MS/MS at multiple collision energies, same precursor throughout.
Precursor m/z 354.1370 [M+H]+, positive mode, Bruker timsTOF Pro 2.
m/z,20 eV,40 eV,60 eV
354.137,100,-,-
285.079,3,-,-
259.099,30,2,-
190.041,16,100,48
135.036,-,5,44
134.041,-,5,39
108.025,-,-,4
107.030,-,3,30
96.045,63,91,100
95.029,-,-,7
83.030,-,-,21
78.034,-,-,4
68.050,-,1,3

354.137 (C18H17FN5O2+) dominates at low energy and 96.045 (C5H6NO+) at high energy.
Give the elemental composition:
C18H16FN5O2
Any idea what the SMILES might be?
O=C(c1cnn(-c2ccc(F)cc2)n1)N1CCC(Oc2cccnc2)C1
